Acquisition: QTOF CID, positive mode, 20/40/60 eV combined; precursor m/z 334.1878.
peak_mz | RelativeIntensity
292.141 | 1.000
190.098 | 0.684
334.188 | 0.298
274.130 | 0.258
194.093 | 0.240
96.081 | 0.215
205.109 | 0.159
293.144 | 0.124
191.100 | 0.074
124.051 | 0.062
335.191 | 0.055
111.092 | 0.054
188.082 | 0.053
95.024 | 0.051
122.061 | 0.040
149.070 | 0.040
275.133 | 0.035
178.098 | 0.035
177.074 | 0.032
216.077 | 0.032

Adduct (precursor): [M+H]+. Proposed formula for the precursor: C16H24N5O3+. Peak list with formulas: 292.141 C13H18N5O3+; 274.130 C13H16N5O2+; 190.098 C10H12N3O+. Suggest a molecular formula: C16H23N5O3. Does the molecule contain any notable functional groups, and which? alcohol, aniline nitrogen, piperidine, pyrimidine. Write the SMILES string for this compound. Cc1noc(CC2(O)CCCN(c3cc(OC(C)C)ncn3)C2)n1. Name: 3-[(3-methyl-1,2,4-oxadiazol-5-yl)methyl]-1-[6-(propan-2-yloxy)pyrimidin-4-yl]piperidin-3-ol.
